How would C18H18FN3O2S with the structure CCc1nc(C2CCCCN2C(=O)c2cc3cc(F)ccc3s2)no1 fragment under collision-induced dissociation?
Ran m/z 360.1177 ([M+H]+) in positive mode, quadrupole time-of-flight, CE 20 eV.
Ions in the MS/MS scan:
**large [>30%]** 262.0702, 178.9968
**medium [5-30%]** 360.1188, 304.0924
CCS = 182.0
